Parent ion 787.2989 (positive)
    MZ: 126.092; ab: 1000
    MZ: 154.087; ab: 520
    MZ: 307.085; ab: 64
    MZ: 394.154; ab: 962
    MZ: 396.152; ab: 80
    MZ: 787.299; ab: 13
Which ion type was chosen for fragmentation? [2M+H]+
Elemental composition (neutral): C19H24ClN3O4
Annotate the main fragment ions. 307.085 C15H16ClN2O3+; 154.087 C8H12NO2+; 126.092 C7H12NO+
Structural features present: amide; lactam; benzene ring; morpholine; aryl chloride
Molecular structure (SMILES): CCC(C(=O)Nc1ccc(C(=O)N2CCOCC2)c(Cl)c1)N1CCCC1=O
Which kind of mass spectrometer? Bruker timsTOF Pro 2
CE: 20/40/60 eV combined
CCS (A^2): 274.0
